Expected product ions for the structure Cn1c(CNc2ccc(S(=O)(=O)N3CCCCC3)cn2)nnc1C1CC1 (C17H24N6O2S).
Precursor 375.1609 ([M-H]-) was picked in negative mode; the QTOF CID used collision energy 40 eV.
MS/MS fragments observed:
strong (>30%): 227.1178 243.1127 291.0790 [C12H13N5O2S-] 375.1611 [C17H23N6O2S-]
medium (5-30%): 135.0679 [C6H7N4-] 155.0042 212.0935 [C11H10N5-] 228.0884 276.0554 [C11H10N5O2S-]
weak (<5%): 273.0694
